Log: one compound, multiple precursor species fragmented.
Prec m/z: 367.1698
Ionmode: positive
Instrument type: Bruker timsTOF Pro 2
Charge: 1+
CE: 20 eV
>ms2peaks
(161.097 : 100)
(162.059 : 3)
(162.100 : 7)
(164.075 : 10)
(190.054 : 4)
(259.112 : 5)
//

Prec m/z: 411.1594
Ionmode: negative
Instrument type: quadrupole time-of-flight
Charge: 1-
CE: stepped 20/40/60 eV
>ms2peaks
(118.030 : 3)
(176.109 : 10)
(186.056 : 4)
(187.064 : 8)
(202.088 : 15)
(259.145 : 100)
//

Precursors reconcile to 366.1625 from 367.1698 as [M+H]+, 366.1612 from 411.1594 as [M+HCOO]-.
{"formula": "C18H26N2O4S", "fragments": "from the [M+H]+ precursor, 259.112 C11H19N2O3S+, 190.054 C7H12NO3S+, 164.075 C6H14NO2S+, 161.097 C11H13O+", "smiles": "CS(=O)(=O)CCN(C(=O)NC(c1ccc(OC)cc1)C1CC1)C1CC1"}
